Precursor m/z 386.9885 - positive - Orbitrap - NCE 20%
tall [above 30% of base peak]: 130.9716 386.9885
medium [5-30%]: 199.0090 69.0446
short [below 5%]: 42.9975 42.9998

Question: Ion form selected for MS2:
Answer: [M+H]+
Question: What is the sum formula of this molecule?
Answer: C16H13Cl3N2OS
Question: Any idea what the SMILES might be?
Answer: Clc1ccc(C(Cn2ccnc2)OCc2ccsc2Cl)c(Cl)c1
Question: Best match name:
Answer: Tioconazole
